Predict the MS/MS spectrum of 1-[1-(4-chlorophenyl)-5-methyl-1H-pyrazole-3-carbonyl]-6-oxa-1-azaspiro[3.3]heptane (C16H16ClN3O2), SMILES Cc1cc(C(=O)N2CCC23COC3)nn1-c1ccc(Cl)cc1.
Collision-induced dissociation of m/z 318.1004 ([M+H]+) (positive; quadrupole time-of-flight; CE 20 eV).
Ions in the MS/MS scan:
82.066 (2, C5H8N+), 101.060 (3), 218.049 (7, C11H9ClN3+), 219.032 (100, C11H8ClN2O+), 236.059 (2, C11H11ClN3O+), 237.045 (4), 248.059 (13, C12H11ClN3O+), 290.070 (2, C14H13ClN3O2+), 318.101 (41, C16H17ClN3O2+)
